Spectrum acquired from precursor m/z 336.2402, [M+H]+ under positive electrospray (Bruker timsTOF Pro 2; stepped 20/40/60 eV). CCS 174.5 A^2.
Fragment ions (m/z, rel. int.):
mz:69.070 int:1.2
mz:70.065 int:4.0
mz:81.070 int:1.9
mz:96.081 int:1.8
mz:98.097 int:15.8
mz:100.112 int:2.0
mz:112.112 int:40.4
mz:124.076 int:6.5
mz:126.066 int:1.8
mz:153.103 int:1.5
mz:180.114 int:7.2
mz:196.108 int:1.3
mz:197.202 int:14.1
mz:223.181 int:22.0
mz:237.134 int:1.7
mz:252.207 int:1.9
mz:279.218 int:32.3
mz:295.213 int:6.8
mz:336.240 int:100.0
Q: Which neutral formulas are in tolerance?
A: C17H29N5O2 (+2.4 ppm), C16H33NO6 (+6.4 ppm), C12H27F2N9 (-8.4 ppm), C22H29N3 (-9.6 ppm); 11 CHNOPSFCl formulas within 10 ppm
Q: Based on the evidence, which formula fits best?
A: C17H29N5O2
Q: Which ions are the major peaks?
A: 223.181 C13H23N2O+; 197.202 C12H25N2+; 180.114 C9H14N3O+; 112.112 C7H14N+; 98.097 C6H12N+
Q: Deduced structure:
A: Cc1nonc1CNC(=O)N1CCCC(CN2CCC(C)CC2)C1
